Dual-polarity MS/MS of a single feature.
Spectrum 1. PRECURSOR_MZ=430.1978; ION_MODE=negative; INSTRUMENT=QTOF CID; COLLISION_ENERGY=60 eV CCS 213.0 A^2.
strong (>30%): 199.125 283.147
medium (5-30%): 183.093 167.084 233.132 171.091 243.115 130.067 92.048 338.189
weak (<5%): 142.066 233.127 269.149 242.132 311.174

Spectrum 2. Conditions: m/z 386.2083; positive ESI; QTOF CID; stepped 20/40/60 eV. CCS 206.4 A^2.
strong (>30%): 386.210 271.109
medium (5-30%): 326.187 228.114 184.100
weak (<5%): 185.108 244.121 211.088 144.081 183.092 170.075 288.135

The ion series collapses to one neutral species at 385.1996 from 430.1978 as [M+HCOO]-, 385.2010 from 386.2083 as [M+H]+.
Formula: C21H27N3O4
Fragments: from the [M+HCOO]- precursor, 283.147 C17H19N2O2-, 243.115 C14H15N2O2-, 199.125 C13H15N2-, 183.093 C12H11N2-, 167.084 C8H11N2O2-
Smiles: Cc1nn(-c2ccc(C(=O)NC(C)C3CCOC3)cc2)c(C)c1CCC(=O)O
